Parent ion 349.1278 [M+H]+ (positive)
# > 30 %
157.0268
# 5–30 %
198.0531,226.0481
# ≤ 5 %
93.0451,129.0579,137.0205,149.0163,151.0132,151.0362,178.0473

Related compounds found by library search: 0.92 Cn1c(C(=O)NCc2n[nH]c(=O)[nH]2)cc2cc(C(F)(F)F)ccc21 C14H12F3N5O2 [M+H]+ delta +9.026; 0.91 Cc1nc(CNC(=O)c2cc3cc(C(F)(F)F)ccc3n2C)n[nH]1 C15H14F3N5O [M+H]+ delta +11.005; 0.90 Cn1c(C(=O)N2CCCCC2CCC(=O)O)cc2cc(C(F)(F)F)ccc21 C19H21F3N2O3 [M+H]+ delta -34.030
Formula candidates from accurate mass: C17H15F3N4O (+2.1 ppm), C15H20F3N2O2P (-2.7 ppm), C17H20F4OS (+9.8 ppm); 88 CHNOPSFCl formulas within 10 ppm
Neutral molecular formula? C17H15F3N4O
Functional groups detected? amide, benzene ring, indole, trifluoromethyl
SMILES: CN(Cc1cnccn1)C(=O)c1cc2cc(C(F)(F)F)ccc2n1C
Instrument: Bruker timsTOF Pro 2
CE: 60 eV
CCS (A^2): 182.3
